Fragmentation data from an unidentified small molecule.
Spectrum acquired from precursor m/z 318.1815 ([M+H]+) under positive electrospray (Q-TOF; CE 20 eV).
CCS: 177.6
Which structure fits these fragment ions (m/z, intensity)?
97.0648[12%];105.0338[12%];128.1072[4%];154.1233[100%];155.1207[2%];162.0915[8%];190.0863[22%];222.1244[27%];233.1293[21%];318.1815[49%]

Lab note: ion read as [M+H]+, so M = 318.1815 - 1.0073 = 317.1742 Da.
10 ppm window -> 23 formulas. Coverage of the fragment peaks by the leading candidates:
C17H23N3O3 +0.9 ppm, 99%
C10H23N9OS -1.3 ppm, 99%
C10H20FN9O2 +5.8 ppm, 99%
Result: C17H23N3O3 (+0.9 ppm, RDBE 8). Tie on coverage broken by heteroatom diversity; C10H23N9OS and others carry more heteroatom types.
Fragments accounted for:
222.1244 C11H16N3O2+, loss of C6H8O
154.1233 C9H16NO+, loss of C8H8N2O2
128.1072 C7H14NO+, loss of C10H10N2O2
97.0648 C6H9O+, loss of C11H15N3O2
For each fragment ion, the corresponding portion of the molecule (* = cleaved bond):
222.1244 *c1nnc(C(C)N(C)CC2(*)CCOCC2)o1
154.1233 *C(C)N(C)CC1(*)CCOCC1
128.1072 *N(C)CC1(*)CCOCC1
97.0648 *CC1(*)CCOCC1
Record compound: 4-({methyl[1-(5-phenyl-1,3,4-oxadiazol-2-yl)ethyl]amino}methyl)oxan-4-ol [C17H23N3O3] CC(c1nnc(-c2ccccc2)o1)N(C)CC1(O)CCOCC1
